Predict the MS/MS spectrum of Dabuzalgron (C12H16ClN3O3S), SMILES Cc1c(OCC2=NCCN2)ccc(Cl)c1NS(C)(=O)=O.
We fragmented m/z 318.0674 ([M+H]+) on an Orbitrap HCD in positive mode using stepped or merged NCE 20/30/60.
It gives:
>30% at m/z 84.068 / 239.082.
5-30% at m/z 55.042 / 203.105 / 318.068.
<5% at m/z 44.049 / 54.034 / 85.076 / 195.032.
